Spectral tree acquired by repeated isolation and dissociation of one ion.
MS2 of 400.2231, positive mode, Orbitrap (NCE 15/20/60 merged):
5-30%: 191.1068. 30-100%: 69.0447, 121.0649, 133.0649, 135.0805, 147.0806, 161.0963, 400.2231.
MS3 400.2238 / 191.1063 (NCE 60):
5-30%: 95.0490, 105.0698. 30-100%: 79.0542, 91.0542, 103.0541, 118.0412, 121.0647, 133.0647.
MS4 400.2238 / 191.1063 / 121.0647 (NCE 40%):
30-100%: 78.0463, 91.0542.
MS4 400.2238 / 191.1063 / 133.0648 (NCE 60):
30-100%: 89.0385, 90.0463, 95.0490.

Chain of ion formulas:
C22H30N3O4+, minus C10H15N3O2 gives C12H15O2+, minus C4H6O gives C8H9O+
C22H30N3O4+, minus C10H15N3O2 gives C12H15O2+, minus C3H6O gives C9H9O+
- Which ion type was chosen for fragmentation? [M+H]+
- what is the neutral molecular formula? C22H29N3O4
- Which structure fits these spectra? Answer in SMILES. COc1ccc(C2(C(=O)NC3CC(Cn4ccnc4)CC3O)CCOCC2)cc1
